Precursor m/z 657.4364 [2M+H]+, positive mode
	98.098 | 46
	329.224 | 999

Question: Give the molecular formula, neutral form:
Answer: C20H28N2O2
Question: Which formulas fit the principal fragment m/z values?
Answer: 329.224 C20H29N2O2+, 98.098 C6H12N+
Question: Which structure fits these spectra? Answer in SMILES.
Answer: CN1CCC(Oc2ccc(CNC(=O)CC3C=CCC3)cc2)CC1
Question: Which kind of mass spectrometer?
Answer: Bruker timsTOF Pro 2
Question: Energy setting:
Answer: 20/40/60 eV combined
Question: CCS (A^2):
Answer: 268.6
